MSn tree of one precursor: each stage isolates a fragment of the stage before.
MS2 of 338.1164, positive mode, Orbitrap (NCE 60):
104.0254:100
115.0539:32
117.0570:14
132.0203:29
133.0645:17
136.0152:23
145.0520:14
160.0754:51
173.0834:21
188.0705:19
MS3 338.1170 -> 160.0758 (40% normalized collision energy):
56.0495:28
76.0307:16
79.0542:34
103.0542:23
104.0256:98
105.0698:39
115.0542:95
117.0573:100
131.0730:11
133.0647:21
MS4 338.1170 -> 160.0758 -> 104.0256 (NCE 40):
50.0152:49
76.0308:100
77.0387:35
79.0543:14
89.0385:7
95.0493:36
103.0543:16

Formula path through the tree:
C15H20N3O4S+ -(C5H10N2O3S)-> C10H10NO+ -(C3H6N)-> C7H4O+
Adduct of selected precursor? [M+H]+
Anyone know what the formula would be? C15H19N3O4S
Predicted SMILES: NS(=O)(=O)C1CCN(C(=O)c2ccc(C(=O)NC3CC3)cc2)C1
